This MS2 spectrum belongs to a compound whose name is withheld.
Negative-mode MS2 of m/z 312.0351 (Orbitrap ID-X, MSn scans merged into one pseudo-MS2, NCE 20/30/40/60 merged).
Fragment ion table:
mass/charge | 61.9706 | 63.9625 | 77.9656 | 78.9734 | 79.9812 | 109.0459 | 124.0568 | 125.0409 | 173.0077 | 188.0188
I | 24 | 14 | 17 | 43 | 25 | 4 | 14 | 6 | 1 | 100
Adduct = [M-H]-
Formula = C13H12FNO5S
Smiles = Cc1cc(F)ccc1S(=O)(=O)NCc1ccc(C(=O)O)o1
